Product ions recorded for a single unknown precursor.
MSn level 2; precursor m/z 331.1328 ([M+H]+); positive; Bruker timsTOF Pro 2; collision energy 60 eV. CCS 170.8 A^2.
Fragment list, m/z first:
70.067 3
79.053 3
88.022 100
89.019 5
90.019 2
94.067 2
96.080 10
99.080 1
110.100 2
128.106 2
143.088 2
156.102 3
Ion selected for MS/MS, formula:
C14H23N2O5S+
MS2 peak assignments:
96.080 C6H10N+, 88.022 C3H6NS+, 79.053 C6H7+
Write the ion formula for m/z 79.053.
C6H7+
What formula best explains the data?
C14H22N2O5S
Groups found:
carboxylic acid, amide, methoxy, thioether, piperidine
Which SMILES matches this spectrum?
COCC1(C(=O)O)CCN(C(=O)C2CSCN2C(C)=O)CC1
